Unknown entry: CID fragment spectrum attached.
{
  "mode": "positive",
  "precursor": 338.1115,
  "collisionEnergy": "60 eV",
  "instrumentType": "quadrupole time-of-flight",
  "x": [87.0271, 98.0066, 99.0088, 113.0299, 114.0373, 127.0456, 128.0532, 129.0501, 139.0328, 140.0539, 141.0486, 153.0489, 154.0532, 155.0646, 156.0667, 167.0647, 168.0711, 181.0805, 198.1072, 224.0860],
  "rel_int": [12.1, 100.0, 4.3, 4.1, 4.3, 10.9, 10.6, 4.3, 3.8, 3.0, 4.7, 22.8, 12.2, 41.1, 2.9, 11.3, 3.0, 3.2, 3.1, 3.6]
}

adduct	[M+H]+
formula	C14H19N5OS2
rdbe	8
smiles	Cc1nc(N2CCN(C(=O)NCc3nccs3)CC2)sc1C
